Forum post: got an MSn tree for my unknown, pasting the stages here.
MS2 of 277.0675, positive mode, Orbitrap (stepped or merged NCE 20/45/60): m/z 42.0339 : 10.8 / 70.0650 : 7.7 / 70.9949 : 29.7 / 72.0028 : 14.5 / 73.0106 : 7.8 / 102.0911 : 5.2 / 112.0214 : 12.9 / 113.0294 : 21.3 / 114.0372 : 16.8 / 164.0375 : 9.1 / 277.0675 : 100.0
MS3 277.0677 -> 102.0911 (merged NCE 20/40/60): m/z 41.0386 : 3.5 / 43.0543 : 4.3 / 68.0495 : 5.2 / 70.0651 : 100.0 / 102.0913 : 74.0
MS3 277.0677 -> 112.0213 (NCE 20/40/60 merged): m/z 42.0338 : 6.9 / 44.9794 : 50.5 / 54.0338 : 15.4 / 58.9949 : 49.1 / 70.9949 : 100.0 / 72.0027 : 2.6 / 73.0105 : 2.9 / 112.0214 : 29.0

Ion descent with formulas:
C10H17N2O3S2+ -(C5H5NO2S2)-> C5H12NO+
C10H17N2O3S2+ -(C5H11NO3S)-> C5H6NS+
- Identify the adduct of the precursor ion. [M+H]+
- Formula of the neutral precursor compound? C10H16N2O3S2
- SMILES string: COC1CCN(S(=O)(=O)c2sc(C)nc2C)C1
